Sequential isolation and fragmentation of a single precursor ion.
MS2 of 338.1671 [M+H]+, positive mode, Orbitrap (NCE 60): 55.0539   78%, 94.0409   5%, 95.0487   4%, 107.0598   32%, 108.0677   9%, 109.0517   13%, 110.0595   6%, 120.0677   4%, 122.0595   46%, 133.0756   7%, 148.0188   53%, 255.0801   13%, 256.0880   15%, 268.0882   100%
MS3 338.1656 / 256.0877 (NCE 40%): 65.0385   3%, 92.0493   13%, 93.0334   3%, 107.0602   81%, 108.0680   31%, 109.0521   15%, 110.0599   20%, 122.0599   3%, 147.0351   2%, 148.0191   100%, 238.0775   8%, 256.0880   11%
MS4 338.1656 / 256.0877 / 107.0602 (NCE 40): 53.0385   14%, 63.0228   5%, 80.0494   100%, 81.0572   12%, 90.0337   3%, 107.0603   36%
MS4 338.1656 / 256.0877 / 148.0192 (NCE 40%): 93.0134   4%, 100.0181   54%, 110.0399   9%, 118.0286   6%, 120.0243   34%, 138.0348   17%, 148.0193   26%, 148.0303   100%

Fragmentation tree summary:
C20H21FN3O+, minus C6H10 gives C14H11FN3O+, minus C8H4FNO gives C6H7N2+
C20H21FN3O+, minus C6H10 gives C14H11FN3O+, minus C6H8N2 gives C8H3FNO+
FORMULA	C20H20FN3O
SMILES	c1(C#N)ccc(C(=O)Nc2ccc(N3CCCCC3C)cc2)c(F)c1
